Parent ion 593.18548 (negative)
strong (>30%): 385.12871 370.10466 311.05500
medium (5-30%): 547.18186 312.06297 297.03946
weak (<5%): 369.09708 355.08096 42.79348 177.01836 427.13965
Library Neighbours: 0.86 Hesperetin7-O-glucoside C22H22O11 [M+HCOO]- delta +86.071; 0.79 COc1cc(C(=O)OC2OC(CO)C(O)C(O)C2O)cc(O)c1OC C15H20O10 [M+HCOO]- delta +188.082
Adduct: [M+HCOO]-
Formula: C27H32O12
Fragments: 385.12871 C21H21O7-, 370.10466 C20H18O7-, 311.05500 C17H11O6-
Class: Flavonoids
Smiles: COc1ccc(-c2oc3c(CCC(C)(C)O)c(OC4OC(CO)C(O)C(O)C4O)cc(O)c3c(=O)c2O)cc1
Name: Maohuoside A
Instrument: Orbitrap ID-X
Collision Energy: stepped or merged NCE 15/20/60
